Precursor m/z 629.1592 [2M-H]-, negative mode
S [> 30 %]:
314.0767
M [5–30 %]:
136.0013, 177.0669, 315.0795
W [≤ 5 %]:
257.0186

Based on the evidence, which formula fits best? C13H12F3N3O3
What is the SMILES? C(C)(C)(NC(=O)c1cncc(O)c1)c1cc(C(F)(F)F)on1
MS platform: Bruker timsTOF Pro 2
Collision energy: 40 eV
Collision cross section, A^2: 230.4
